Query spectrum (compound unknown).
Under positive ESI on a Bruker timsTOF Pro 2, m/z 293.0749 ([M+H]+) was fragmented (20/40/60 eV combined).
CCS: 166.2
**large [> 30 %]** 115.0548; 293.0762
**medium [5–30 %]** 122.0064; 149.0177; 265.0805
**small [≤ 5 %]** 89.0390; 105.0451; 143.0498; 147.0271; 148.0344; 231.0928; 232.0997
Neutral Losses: CO (carbon monoxide) to 265.0805
Formula: C17H12N2OS
Smiles: Cc1ccccc1C=c1sc2nc3ccccc3n2c1=O
